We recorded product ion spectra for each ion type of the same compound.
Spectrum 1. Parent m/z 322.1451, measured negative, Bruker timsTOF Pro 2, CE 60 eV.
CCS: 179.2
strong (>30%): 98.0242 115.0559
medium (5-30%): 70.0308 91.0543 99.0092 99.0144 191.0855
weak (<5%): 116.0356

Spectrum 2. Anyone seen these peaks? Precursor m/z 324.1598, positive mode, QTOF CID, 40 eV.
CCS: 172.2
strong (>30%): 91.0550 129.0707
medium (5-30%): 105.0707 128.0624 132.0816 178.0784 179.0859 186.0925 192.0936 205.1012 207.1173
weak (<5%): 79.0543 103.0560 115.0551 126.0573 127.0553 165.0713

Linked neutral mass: 323.1524 from 322.1451 as [M-H]-; 323.1525 from 324.1598 as [M+H]+
FORMULA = C20H21NO3
FRAGMENTS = from the [M+H]+ precursor, 207.1173 C16H15+; 178.0784 C14H10+; 129.0707 C10H9+; 105.0707 C8H9+; 91.0550 C7H7+
SMILES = O=C(O)CCC(=O)N1CCc2ccccc2C1Cc1ccccc1
